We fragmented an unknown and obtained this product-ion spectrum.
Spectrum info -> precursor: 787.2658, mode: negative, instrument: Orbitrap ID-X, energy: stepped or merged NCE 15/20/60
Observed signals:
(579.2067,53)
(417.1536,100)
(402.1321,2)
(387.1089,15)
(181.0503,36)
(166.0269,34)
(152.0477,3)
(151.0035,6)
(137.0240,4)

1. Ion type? [M+HCOO]-
2. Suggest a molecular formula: C34H46O18
3. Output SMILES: COc1cc(C2OCC3C(c4cc(OC)c(OC5OC(CO)C(O)C(O)C5O)c(OC)c4)OCC23)cc(OC)c1OC1OC(CO)C(O)C(O)C1O
4. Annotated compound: Liriodendrin
